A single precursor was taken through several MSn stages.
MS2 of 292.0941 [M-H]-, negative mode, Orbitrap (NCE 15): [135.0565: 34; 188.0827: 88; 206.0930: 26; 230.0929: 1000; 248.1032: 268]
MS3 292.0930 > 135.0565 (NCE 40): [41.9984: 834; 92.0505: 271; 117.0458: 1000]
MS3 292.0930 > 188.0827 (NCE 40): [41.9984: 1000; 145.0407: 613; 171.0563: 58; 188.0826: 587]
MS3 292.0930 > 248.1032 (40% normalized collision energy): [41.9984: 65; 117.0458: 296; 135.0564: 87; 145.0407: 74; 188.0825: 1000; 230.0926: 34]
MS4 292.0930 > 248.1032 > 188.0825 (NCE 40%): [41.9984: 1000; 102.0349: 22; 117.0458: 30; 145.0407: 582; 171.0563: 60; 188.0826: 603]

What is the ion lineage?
C13H14N3O5- -(C6H7NO4)-> C7H7N2O-
C13H14N3O5- -(C3H4O4)-> C10H10N3O-
C13H14N3O5- -(CO2)-> C12H14N3O3- -(C2H4O2)-> C10H10N3O-
1. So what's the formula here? C13H15N3O5
2. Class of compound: Benzenoids / Benzene and substituted derivatives
3. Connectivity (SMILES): CC(NC(=O)CC(=O)O)C(=O)Nc1ccccc1C(N)=O
4. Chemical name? 3-[[1-(2-carbamoylanilino)-1-oxopropan-2-yl]amino]-3-oxopropanoic acid
